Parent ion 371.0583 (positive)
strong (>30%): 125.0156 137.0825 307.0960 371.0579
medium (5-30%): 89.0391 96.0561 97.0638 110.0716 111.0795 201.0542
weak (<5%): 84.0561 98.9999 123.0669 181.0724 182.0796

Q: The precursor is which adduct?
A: [M+H]+
Q: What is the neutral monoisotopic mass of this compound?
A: 370.0503
Q: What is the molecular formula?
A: C14H15ClN4O4S
Q: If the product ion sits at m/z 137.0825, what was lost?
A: C8H7ClO4S
Q: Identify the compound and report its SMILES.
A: Cc1nnc2n1CC(C(=O)O)N(S(=O)(=O)Cc1ccc(Cl)cc1)C2
Q: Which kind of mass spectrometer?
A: Bruker timsTOF Pro 2
Q: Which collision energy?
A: stepped 20/40/60 eV
Q: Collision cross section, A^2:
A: 180.8
